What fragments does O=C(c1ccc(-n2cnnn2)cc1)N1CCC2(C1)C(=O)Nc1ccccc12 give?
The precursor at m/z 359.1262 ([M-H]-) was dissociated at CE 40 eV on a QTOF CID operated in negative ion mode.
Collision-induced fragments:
high: [116.037,144.045 [C9H6NO-],158.061 [C10H8NO-],187.087 [C11H11N2O-]]
mid: [117.045,142.041,160.050]
Collision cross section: 190.3
